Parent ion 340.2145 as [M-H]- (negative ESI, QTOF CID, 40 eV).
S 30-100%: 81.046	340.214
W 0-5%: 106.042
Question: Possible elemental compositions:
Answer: C19H27N5O (+0.6 ppm), C14H33FN3O3P (-7.6 ppm), C12H32N5O4P (+7.6 ppm); 19 CHNOPSFCl formulas within 10 ppm
Question: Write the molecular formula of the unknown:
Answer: C19H27N5O
Question: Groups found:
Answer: amide; tertiary amine; aniline nitrogen; benzene ring; piperazine; pyrazole
Question: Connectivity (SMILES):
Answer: N(CCCN1CCN(c2cccc(C)c2)CC1)C(=O)c1cn[nH]c1C
